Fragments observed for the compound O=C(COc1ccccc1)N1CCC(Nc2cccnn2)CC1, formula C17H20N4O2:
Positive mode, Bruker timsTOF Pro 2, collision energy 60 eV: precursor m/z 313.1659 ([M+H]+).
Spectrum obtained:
| Mass | rel_int | assignment |
| :-: | :-: | :-: |
| 77.0390 | 100 | C6H5+ |
| 107.0516 | 20 |  |
| 79.0546 | 19 | C6H7+ |
| 96.0559 | 16 | C4H6N3+ |
| 82.0654 | 9 | C5H8N+ |
| 134.0720 | 7 | C7H8N3+ |
| 120.0563 | 5 | C6H6N3+ |
| 68.0497 | 4 | C4H6N+ |
Collision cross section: 166.1
